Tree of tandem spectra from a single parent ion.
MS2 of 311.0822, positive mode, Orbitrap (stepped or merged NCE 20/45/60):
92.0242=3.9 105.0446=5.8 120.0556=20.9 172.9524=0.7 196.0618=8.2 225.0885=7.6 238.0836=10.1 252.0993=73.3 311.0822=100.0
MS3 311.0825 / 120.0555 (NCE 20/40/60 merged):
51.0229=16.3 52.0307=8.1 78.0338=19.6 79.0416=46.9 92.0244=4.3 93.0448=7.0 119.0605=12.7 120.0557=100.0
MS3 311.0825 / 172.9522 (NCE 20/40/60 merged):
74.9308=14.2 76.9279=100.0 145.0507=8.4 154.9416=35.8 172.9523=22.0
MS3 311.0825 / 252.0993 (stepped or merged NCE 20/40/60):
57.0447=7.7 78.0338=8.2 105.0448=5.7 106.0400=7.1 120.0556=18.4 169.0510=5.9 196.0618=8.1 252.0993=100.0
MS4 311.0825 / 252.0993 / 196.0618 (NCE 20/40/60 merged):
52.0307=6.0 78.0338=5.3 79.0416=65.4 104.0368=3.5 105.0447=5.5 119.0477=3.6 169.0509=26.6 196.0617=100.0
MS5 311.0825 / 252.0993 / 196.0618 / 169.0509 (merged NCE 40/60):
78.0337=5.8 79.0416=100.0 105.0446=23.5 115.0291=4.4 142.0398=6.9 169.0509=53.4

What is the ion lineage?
C13H11N8S+, minus CHNS gives C12H10N7+, minus C2H4N2 gives C10H6N5+, minus CHN gives C9H5N4+
1. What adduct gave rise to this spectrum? [M+H]+
2. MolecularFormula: C13H10N8S
3. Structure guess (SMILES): Cn1c(Sc2ncc(C#N)c(N)n2)nnc1-c1ccncc1
